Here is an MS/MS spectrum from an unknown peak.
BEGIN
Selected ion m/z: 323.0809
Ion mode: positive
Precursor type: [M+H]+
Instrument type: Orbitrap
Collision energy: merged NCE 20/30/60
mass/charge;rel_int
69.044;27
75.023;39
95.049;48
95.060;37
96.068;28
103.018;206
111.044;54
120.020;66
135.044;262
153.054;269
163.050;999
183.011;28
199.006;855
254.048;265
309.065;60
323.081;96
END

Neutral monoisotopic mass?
322.0736
Elemental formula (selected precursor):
C13H15N4O4S+
Assigned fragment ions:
254.048 C11H12NO4S+; 199.006 C8H7O4S+; 135.044 C8H7O2+; 120.020 C7H4O2+; 103.018 C7H3O+
Formula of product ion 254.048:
C11H12NO4S+
Q: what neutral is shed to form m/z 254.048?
C2H3N3
Formula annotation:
C13H14N4O4S
DBE:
9
Contained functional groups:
ester; methoxy; sulfonamide; benzene ring
Molecular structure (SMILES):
COC(=O)c1ccc(S(=O)(=O)N2CC(n3ccnn3)C2)cc1
